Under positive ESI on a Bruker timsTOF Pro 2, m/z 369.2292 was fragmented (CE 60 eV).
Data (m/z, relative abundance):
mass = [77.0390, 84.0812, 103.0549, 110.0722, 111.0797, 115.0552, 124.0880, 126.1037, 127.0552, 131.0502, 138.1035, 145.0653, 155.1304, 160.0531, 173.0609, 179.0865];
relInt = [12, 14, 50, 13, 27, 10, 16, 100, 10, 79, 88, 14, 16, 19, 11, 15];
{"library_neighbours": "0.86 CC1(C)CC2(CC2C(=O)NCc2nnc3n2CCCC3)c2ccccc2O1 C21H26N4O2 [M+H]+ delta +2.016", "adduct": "[M+H]+", "neutral_mass": "368.2212", "candidate_formulas": "C21H28N4O2 (+1.9 ppm), C13H33ClN8S (-4.9 ppm), C18H32N4O2S (-7.3 ppm); 41 CHNOPSFCl formulas within 10 ppm", "formula": "C21H28N4O2", "smiles": "n1nc(C(C)C)n(C)c1CNC(=O)C1CC12CC(C)(C)Oc1ccccc12"}
